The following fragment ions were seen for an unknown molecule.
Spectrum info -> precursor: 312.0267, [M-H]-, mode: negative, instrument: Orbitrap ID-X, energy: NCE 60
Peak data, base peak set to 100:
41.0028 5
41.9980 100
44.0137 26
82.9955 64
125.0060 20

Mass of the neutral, [M-H]- basis: 312.0267 + 1.0073 = 313.0340 Da
Formula: C14H13ClFNO2S, +0.1 ppm, RDBE 8 (one of 39 candidates at 5 ppm).
Peak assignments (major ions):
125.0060 C6H5OS-, loss of C8H7ClFNO
82.9955 C4H3S-, loss of C10H9ClFNO2
44.0137 CH2NO-, loss of C13H10ClFOS
41.9980 CNO-, loss of C13H12ClFOS; cyanate
41.0028 C2HO-, loss of C12H11ClFNOS
Fragments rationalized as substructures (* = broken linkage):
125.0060 *CC(O)c1cccs1
82.9955 *c1cccs1
Conclusion: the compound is O=C(NCCC(O)c1cccs1)c1c(F)cccc1Cl, formula C14H13ClFNO2S.
